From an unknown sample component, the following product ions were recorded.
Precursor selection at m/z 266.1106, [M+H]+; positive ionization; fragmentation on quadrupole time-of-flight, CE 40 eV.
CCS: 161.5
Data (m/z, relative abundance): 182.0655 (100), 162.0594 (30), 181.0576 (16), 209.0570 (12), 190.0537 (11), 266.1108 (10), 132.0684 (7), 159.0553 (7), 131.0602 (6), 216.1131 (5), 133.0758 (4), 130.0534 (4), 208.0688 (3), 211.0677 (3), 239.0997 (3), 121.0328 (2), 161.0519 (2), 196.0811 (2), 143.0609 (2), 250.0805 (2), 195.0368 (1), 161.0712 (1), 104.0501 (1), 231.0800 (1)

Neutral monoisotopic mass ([M+H]+): 266.1106 - 1.0073 = 265.1033 Da
Tolerance 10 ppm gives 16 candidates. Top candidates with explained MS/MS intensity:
C8H19N5OS2 +0.8 ppm, 57%
C13H13F2N3O +2.5 ppm, 86%
C11H18F2NO2P -3.8 ppm, 46%
C6H10F3N9 +8.3 ppm, 77%
C8H16FN5O2S +9.2 ppm, 66%
Best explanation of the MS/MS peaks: C13H13F2N3O (+2.5 ppm, RDBE 8).
How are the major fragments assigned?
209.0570 C12H7N3O+, loss of CH7F2
190.0537 C10H7FN2O+, loss of C3H7FN
182.0655 C9H8F2N2+, loss of C4H6NO
181.0576 C9H7F2N2+, loss of C4H7NO
132.0684 C8H8N2+, loss of C5H6F2NO
The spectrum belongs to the C13H13F2N3O compound Cn1c(C(F)F)nc2cc(C(=O)NC3CC3)ccc21.
